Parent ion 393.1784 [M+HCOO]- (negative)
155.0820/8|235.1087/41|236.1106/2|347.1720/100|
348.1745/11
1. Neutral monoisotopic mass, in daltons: 348.1798
2. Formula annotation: C17H24N4O4
3. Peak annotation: 347.1720 C17H23N4O4-, 235.1087 C12H15N2O3-, 155.0820 C7H11N2O2-
4. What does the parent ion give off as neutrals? CH2O2 (formic acid from the adduct) to 347.1720
5. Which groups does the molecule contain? urea, furan
6. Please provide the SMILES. CC(C)c1noc(C(NC(=O)NCc2ccoc2)C2CCOCC2)n1
7. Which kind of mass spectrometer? Bruker timsTOF Pro 2
8. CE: 20 eV
9. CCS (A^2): 198.9
